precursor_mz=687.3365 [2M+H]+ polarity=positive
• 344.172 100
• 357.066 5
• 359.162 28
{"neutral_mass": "343.1644", "formula": "C17H21N5O3", "fragments": "344.172 C17H22N5O3+", "instrument": "Bruker timsTOF Pro 2", "collision_energy": "20 eV", "ccs": "239.6"}
